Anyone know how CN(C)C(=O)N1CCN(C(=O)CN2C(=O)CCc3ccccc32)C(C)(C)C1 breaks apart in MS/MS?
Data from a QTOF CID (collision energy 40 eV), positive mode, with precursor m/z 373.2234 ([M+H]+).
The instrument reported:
{"mz_array": [188.0707, 186.1613, 169.1348, 160.0764, 141.1027, 132.0813], "intensity_array": [11, 7, 4, 100, 8, 83]}
Ion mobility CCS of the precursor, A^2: 184.6
